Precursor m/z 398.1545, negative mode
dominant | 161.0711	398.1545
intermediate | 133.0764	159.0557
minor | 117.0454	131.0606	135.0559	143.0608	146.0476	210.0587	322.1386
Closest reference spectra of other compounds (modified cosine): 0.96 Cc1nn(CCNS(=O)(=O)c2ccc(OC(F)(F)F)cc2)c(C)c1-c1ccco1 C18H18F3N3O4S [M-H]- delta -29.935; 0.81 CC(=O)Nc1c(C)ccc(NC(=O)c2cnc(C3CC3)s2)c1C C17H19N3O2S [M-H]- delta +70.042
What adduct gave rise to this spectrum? [M-H]-
Candidate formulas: C21H25N3O3S (+0.3 ppm), C19H19F2N7O (-0.3 ppm), C18H23F2N3O5 (+3.0 ppm), C20H30ClNO3S (-4.3 ppm), C21H28ClF2NS (+4.7 ppm); 56 CHNOPSFCl formulas within 5 ppm
Anyone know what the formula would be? C21H25N3O3S
Identify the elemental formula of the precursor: C21H24N3O3S-
Peak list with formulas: 161.0711 C9H9N2O-; 159.0557 C9H7N2O-; 133.0764 C8H9N2-
2D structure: C(Cn1nc(C)c(-c2ccco2)c1C)NS(=O)(=O)c1ccc2c(c1)CCCC2
Which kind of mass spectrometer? Orbitrap ID-X
Energy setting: NCE 20/45/60 merged
